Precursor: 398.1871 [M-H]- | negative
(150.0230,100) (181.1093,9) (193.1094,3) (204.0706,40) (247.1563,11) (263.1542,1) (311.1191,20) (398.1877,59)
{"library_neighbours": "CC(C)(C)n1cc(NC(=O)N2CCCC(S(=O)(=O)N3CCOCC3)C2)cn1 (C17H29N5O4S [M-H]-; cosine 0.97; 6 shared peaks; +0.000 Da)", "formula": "C17H29N5O4S", "smiles": "CC(C)Cn1cc(NC(=O)N2CCCC(S(=O)(=O)N3CCOCC3)C2)cn1", "instrument": "Bruker timsTOF Pro 2", "collision_energy": "20 eV", "ccs": "197.4"}
